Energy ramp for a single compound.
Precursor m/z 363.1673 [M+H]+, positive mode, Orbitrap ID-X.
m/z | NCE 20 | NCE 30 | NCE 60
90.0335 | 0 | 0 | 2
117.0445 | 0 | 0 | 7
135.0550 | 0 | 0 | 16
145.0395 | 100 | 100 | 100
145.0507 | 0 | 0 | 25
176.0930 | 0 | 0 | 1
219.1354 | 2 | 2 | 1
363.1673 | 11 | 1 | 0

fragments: 145.0507 C7H5N4+; 145.0395 C8H5N2O+
formula: C18H18N8O
smiles: Cn1ncc2c(N3CCN(C(=O)c4ccc5nc[nH]c5c4)CC3)ncnc21
